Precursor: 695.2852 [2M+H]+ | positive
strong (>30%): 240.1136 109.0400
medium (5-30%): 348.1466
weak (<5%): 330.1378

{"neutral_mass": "347.1382", "formula": "C19H17N5O2", "precursor_ion": "C38H35N10O4+", "smiles": "Cc1cc(C(=O)Nc2ccc3c(c2)CCN3C(=O)c2cccnc2)[nH]n1", "instrument": "Bruker timsTOF Pro 2", "collision_energy": "60 eV", "ccs": "268.4"}
